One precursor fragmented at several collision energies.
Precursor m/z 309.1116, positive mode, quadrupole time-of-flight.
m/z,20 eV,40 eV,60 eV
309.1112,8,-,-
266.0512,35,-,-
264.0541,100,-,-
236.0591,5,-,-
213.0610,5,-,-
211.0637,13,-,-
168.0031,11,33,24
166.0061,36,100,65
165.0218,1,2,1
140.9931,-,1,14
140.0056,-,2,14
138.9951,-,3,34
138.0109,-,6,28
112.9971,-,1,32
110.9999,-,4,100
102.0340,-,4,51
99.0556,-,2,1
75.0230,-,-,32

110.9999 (C6H4Cl+) becomes the base peak at high energy, while 264.0541 (C12H11ClN3O2+) holds that role at low energy.
Which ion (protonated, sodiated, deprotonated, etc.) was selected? [M+H]+
Based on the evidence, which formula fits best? C14H17ClN4O2
Output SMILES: CN(C)C(=O)c1ccc(Cl)cc1NCc1nc(CC)no1
Name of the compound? 4-chloro-2-{[(3-ethyl-1,2,4-oxadiazol-5-yl)methyl]amino}-N,N-dimethylbenzamide
